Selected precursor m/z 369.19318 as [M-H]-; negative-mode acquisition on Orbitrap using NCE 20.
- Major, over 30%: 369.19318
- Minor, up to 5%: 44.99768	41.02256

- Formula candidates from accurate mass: C20H26N4O3 (-0.1 ppm), C16H31FO8 (+0.4 ppm), C12H30N6O5S (+1.7 ppm), C15H26F4N4O2 (+3.4 ppm); 27 CHNOPSFCl formulas within 5 ppm
- Give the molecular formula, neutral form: C20H26N4O3
- Rings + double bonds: 10
- Compound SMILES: Cn1c(=O)[nH]c2ccc(C(=O)NC3CCN(C(=O)C4CCCCC4)C3)cc21
